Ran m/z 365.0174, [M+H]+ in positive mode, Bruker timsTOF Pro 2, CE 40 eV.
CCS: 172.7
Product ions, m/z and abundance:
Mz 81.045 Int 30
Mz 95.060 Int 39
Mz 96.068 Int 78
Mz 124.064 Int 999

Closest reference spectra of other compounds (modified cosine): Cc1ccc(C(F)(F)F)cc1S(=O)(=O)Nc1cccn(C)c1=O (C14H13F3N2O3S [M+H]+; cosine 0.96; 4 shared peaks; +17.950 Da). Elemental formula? C13H11ClF2N2O4S. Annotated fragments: 124.064 C6H8N2O+, 96.068 C5H8N2+, 95.060 C5H7N2+. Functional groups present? sulfonamide; benzene ring; pyridine; aryl chloride. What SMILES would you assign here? Cn1cccc(NS(=O)(=O)c2ccc(OC(F)F)c(Cl)c2)c1=O.
